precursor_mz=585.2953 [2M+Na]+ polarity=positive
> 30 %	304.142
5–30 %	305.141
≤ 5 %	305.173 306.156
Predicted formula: C17H19N3O
Assigned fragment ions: 304.142 C17H19N3NaO+
Which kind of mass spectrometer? Bruker timsTOF Pro 2
Collision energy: 20/40/60 eV combined
Collision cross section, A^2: 232.0
